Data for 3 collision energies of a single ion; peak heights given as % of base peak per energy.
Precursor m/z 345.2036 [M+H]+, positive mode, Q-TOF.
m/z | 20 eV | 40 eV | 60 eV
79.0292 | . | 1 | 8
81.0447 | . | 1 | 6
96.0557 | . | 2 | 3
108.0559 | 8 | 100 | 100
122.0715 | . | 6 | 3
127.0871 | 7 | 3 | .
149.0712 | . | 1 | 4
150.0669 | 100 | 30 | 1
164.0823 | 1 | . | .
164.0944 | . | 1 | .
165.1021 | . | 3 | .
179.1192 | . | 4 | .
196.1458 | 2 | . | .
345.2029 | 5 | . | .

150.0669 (C7H8N3O+) dominates at low energy and 108.0559 (C5H6N3+) at high energy.
Question: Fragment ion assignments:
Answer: 150.0669 C7H8N3O+, 108.0559 C5H6N3+
Question: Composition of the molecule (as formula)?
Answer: C17H24N6O2
Question: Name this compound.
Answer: 1-[2-(5-methoxy-1,3-dimethyl-1H-pyrazol-4-yl)pyrrolidin-1-yl]-3-[(pyrimidin-2-yl)amino]propan-1-one
Question: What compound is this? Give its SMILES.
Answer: COc1c(C2CCCN2C(=O)CCNc2ncccn2)c(C)nn1C
